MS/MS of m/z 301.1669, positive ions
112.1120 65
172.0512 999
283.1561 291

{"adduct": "[M+H]+", "neutral_mass": "300.1586", "formula": "C16H20N4O2", "smiles": "c1cc(C(=O)N(CC(C)(C)O)C2CC2)ccc1-c1ncn[nH]1", "instrument": "Bruker timsTOF Pro 2", "collision_energy": "20 eV", "ccs": "172.4"}
